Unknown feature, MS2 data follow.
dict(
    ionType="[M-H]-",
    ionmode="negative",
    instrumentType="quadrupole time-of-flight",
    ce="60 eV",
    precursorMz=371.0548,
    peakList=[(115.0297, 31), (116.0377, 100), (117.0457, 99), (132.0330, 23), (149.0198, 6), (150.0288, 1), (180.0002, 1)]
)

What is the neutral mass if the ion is [M-H]-? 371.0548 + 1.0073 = 372.0621 Da.
Accurate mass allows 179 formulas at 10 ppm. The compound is C13H11F3N6O2S (+1.2 ppm, 10 rings plus double bonds).
The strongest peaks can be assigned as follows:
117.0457 C7H5N2-, loss of C6H5F3N4O2S
115.0297 C7H3N2-, loss of C6H7F3N4O2S
All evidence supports C13H11F3N6O2S with the connectivity O=S(=O)(c1c[nH]c2ncccc12)N1CCn2c(nnc2C(F)(F)F)C1.
